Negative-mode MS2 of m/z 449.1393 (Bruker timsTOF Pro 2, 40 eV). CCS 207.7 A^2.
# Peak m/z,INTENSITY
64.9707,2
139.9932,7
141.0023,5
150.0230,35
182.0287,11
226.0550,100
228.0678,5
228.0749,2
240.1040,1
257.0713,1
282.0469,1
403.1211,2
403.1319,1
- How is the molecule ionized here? [M+HCOO]-
- Which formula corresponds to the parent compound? C20H24N2O5S
- Which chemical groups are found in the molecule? amide, methoxy, sulfonamide, benzene ring, morpholine
- Best-matching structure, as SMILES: COc1ccc(S(=O)(=O)N2CCOCC2)cc1C(=O)Nc1cc(C)cc(C)c1
